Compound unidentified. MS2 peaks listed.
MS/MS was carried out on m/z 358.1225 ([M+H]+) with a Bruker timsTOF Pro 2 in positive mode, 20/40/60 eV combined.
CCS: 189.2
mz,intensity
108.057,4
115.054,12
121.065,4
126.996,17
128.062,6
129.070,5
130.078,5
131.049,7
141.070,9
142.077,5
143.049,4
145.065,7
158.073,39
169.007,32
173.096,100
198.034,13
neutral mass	357.1147
precursor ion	C18H20N3O3S+
formula	C18H19N3O3S
rdbe	11
groups	amide, methoxy, benzene ring, thiazole
smiles	COc1ccc(C2=CCN(C(=O)c3csc(NC(C)=O)n3)CC2)cc1
